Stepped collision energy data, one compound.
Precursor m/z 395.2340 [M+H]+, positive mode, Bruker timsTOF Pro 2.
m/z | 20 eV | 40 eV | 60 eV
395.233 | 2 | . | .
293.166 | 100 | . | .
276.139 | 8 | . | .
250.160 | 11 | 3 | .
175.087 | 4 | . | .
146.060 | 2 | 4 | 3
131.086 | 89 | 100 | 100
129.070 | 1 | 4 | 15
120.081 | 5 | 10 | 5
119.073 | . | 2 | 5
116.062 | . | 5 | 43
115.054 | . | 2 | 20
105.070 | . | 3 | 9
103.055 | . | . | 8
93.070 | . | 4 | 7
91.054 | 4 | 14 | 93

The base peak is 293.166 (C19H21N2O+) when the collision energy is low and 131.086 (C10H11+) when it is high.
{"formula": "C24H30N2O3", "smiles": "O=C(NCc1ccc(COC2CCOCC2)cc1)NCc1ccc(C2CC2)cc1"}
